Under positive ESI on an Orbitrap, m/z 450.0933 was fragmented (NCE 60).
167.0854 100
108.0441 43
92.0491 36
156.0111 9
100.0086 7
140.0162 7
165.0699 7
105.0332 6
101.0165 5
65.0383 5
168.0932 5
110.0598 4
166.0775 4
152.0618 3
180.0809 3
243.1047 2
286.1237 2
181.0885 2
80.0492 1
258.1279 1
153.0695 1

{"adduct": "[M+H]+", "neutral_mass": "449.0868", "formula": "C23H19N3O3S2", "precursor_ion": "C23H20N3O3S2+", "fragments": "167.0854 C13H11+; 156.0111 C6H6NO2S+; 92.0491 C6H6N+", "smiles": "O=C(Nc1ccc(S(=O)(=O)Nc2nccs2)cc1)C(c1ccccc1)c1ccccc1"}
